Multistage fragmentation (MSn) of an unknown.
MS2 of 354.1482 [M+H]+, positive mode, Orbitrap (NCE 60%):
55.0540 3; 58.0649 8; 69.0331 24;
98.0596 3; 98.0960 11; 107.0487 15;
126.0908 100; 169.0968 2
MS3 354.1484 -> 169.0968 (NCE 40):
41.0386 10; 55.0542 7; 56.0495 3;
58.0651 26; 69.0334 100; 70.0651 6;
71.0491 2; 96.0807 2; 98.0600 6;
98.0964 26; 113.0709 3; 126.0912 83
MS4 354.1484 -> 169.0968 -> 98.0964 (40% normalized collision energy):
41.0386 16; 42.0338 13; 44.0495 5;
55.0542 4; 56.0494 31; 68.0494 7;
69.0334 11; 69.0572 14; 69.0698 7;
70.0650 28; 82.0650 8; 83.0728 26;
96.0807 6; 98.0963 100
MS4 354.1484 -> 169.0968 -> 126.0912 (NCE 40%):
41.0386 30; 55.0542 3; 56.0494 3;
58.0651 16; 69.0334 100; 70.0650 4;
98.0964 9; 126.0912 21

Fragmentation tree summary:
C16H24N3O4S+ -(C8H11NO2S)-> C8H13N2O2+ -(C2HNO2)-> C6H12N+
C16H24N3O4S+ -(C8H11NO2S)-> C8H13N2O2+ -(CHNO)-> C7H12NO+
1. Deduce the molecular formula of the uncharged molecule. C16H23N3O4S
2. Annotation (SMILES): c1(CNC(=O)NC(C)CN2CCCC2=O)ccc(S(C)(=O)=O)cc1
